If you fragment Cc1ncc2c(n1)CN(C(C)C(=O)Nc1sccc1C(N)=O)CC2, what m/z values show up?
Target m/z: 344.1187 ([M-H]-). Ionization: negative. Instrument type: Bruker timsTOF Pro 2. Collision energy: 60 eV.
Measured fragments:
+++ [>30%] at m/z 96.9993 106.0176 107.0249 140.0051.
++ [5-30%] at m/z 98.0072 123.9861.
+ [<5%] at m/z 179.0286.
Collision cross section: 185.2
